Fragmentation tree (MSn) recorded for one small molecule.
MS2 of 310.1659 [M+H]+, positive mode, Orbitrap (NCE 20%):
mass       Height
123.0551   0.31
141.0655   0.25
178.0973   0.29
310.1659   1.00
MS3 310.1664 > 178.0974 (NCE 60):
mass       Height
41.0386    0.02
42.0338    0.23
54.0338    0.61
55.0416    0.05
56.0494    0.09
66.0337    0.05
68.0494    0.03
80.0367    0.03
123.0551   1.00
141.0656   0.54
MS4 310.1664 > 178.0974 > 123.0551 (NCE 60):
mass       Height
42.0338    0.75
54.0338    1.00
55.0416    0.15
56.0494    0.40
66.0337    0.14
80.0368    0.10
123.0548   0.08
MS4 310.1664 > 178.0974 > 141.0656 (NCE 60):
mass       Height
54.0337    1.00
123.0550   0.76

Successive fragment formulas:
C17H20N5O+ -(C8H8N2)-> C9H12N3O+ -(C3H5N)-> C6H7N2O+
Formula	C17H19N5O
Smiles	Cc1cc(C(=O)N2CC(n3c(C)nc4ccccc43)C2)nn1C
